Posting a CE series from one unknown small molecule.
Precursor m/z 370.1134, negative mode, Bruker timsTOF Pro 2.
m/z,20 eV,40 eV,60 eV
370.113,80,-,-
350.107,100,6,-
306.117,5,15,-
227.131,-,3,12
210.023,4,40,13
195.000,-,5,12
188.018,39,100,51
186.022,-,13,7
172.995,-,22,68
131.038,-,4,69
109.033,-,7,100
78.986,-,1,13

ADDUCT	[M-H]-
FRAGMENTS	350.107 C17H20NO5S-, 306.117 C16H20NO3S-, 210.023 C9H8NO3S-, 195.000 C8H5NO3S-, 188.018 C7H7FNO2S-, 172.995 C6H4FNO2S-, 131.038 C8H5NO-, 78.986 CH3O2S-
FORMULA	C17H22FNO5S
NAME	2-(1-{[(2-fluoro-5-methanesulfonylphenyl)carbamoyl]methyl}cyclohexyl)acetic acid
SMILES	CS(=O)(=O)c1ccc(F)c(NC(=O)CC2(CC(=O)O)CCCCC2)c1
